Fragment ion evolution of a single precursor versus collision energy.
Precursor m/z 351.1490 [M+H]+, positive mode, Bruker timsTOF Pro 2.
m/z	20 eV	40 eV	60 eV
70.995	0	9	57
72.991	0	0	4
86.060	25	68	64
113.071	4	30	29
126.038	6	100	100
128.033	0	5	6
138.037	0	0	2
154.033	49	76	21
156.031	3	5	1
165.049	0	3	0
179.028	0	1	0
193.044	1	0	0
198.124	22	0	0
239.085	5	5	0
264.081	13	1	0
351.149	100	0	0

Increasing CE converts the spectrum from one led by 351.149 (C16H23N4O3S+) to one led by 126.038 (C6H8NS+).
fragments	198.124 C9H16N3O2+; 154.033 C7H8NOS+; 126.038 C6H8NS+; 113.071 C5H9N2O+; 86.060 C4H8NO+
formula	C16H22N4O3S
name	2-(2-ethyl-1,3-thiazol-4-yl)-1-{3-[5-(propan-2-yl)-1,3,4-oxadiazol-2-yl]morpholin-4-yl}ethan-1-one
smiles	C1(c2nnc(C(C)C)o2)COCCN1C(=O)Cc1csc(CC)n1
